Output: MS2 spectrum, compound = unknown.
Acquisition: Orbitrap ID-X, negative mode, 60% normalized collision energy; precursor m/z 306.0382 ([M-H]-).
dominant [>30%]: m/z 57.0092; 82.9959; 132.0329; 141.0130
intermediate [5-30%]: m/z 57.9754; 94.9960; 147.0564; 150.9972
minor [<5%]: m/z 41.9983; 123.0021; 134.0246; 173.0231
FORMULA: C13H13N3O2S2
NAME: 1-(4-methoxyphenyl)-3-(thiophene-2-carbonylamino)thiourea
SMILES: COc1ccc(NC(=S)NNC(=O)c2cccs2)cc1
